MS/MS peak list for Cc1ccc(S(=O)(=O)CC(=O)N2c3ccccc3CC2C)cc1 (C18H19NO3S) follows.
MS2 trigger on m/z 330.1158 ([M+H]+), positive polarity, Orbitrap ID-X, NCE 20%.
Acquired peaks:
- SHORT [≤ 5 %]: 133.0884,139.0211,157.0885,160.0755,271.0687
- MEDIUM [5–30 %]: 155.0159
- TALL [> 30 %]: 134.0961,175.0990,330.1153
